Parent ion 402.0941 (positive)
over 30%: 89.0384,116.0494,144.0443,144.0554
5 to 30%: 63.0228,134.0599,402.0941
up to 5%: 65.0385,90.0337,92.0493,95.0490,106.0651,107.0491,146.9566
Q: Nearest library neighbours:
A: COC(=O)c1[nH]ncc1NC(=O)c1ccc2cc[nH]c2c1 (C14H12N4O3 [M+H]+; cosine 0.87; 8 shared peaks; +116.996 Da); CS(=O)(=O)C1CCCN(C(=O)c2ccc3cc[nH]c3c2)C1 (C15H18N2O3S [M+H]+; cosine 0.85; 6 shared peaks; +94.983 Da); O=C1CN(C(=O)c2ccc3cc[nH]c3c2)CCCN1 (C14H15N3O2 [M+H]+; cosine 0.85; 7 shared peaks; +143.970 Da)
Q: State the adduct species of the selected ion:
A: [M+H]+
Q: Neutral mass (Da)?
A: 401.0868
Q: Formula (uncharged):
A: C19H19N3O3S2
Q: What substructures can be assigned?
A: amide; sulfonamide; benzene ring; indole; piperidine; pyrrolidine; thiophene
Q: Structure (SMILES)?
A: O=C(c1ccc2cc[nH]c2c1)N1CC2CC1CC2NS(=O)(=O)c1cccs1
Q: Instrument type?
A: Orbitrap ID-X, MSn scans merged into one pseudo-MS2
Q: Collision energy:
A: NCE 20/30/40/60 merged
